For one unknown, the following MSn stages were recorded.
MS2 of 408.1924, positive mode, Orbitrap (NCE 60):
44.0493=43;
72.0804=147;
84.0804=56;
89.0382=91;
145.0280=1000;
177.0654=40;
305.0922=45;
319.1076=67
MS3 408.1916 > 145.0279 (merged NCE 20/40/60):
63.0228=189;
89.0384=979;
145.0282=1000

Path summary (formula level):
C23H26N3O4+ -(C14H21N3O2)-> C9H5O2+
Which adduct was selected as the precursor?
[M+H]+
Which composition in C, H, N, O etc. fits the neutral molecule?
C23H25N3O4
Tentative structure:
CCN1CCN(c2ccc(C(=O)OC)cc2NC(=O)c2cc3ccccc3o2)CC1
